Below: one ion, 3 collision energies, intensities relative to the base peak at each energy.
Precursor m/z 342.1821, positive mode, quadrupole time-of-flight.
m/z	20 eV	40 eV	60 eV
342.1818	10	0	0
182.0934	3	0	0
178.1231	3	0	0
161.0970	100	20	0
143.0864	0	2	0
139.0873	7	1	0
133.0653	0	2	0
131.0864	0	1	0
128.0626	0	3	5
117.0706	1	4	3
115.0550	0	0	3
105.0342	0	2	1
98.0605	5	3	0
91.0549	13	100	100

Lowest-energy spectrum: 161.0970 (C11H13O+) on top. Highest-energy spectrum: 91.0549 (C7H7+) on top.
adduct: [M+H]+
fragments: 161.0970 C11H13O+; 91.0549 C7H7+
formula: C19H23N3O3
smiles: c1(C2CC2)onc(C)c1NC(=O)NC(c1ccccc1)C1CCCO1
